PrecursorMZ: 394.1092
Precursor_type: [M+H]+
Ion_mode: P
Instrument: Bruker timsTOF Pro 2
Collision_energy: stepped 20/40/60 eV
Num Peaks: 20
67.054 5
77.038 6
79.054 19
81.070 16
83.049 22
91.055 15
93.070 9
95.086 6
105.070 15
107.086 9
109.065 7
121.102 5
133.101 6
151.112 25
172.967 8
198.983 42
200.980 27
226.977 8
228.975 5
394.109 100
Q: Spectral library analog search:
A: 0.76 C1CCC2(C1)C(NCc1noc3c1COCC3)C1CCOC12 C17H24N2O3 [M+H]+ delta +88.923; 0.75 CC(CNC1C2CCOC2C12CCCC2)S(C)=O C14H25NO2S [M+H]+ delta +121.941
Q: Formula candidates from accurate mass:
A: C19H21Cl2N3O2 (+2.1 ppm), C12H17ClF5N5O2 (+7.2 ppm), C23H15N5S (-7.4 ppm), C18H12FN7O3 (+8.5 ppm), C16H21F2NO6S (-9.8 ppm); 153 CHNOPSFCl formulas within 10 ppm
Q: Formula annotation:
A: C19H21Cl2N3O2
Q: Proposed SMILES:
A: C1CCC2(C1)C(NC(=O)Cc1cn3cc(Cl)cc(Cl)c3n1)C1CCOC12
